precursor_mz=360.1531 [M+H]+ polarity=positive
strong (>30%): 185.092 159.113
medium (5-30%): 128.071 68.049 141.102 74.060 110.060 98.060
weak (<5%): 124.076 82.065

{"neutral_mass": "359.1457", "candidate_formulas": "C16H20F3N3O3 (+0.4 ppm), C14H22F5N3S (+1.0 ppm), C9H17F4N9O2 (+4.7 ppm); 39 CHNOPSFCl formulas within 5 ppm", "formula": "C16H20F3N3O3", "smiles": "CNC(=O)CC1CN(C(=O)NCc2cccc(C(F)(F)F)c2)CC1O", "instrument": "Orbitrap ID-X", "collision_energy": "NCE 30%"}
